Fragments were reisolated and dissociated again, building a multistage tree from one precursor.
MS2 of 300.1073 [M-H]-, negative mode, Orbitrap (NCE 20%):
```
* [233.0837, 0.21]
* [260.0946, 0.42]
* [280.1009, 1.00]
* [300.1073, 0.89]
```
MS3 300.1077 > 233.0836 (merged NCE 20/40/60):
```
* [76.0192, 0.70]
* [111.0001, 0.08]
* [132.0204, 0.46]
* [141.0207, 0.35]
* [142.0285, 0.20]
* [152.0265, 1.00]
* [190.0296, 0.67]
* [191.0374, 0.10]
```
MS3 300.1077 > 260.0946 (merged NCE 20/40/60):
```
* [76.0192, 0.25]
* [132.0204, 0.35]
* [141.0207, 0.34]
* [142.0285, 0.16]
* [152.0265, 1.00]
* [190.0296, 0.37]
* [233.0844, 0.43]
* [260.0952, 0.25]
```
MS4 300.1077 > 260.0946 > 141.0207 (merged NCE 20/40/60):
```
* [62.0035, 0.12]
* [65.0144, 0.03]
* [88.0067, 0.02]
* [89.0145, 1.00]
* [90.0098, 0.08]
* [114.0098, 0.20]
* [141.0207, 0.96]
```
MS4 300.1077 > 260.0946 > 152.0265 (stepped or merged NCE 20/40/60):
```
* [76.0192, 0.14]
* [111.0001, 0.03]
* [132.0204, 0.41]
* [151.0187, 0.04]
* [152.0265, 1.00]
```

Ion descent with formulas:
C12H13F3N5O- -(F2H2)-> C12H11FN5O- -(C6H8N2)-> C6H3FN3O-
formula	C12H14F3N5O
smiles	Cc1[nH]nc(C(F)(F)F)c1C(=O)Nc1cnn(C(C)C)c1
